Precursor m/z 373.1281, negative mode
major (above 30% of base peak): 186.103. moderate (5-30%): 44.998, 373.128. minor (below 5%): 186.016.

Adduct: [M-H]-
Neutral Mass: 374.1354
Formula: C19H17F3N4O
Smiles: Cc1nn(C)c(NC(=O)NCc2cc(F)c(F)c(F)c2)c1-c1ccccc1
Instrument: Orbitrap ID-X
Collision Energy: NCE 20%
